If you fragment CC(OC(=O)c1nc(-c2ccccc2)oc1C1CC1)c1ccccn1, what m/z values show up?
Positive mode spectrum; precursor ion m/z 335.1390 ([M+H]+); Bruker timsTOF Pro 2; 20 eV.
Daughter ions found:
106.0655 | 100 "C7H8N+"; 212.0713 | 21 "C13H10NO2+"; 230.0819 | 12 "C13H12NO3+";
335.1400 | 3 "C20H19N2O3+"
